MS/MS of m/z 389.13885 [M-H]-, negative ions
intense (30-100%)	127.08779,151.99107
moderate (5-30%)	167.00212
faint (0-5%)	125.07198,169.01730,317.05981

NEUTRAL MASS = 390.1459
CANDIDATE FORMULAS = C19H23ClN4O3 (+0.7 ppm), C14H28F2N2O4S2 (+0.7 ppm), C15H28ClFO8 (+1.2 ppm), C14H28FO9P (+1.6 ppm), C15H24F2N6S2 (-2.7 ppm); 68 CHNOPSFCl formulas within 5 ppm
FORMULA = C19H23ClN4O3
FRAGMENTS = 167.00212 C7H4ClN2O-; 151.99107 C7H3ClNO-; 127.08779 C6H11N2O-
RDBE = 10
SMILES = CN(CC(=O)NC1CC1)C(=O)C1CCN(c2noc3ccc(Cl)cc23)CC1
INSTRUMENT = Orbitrap ID-X
COLLISION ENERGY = NCE 30
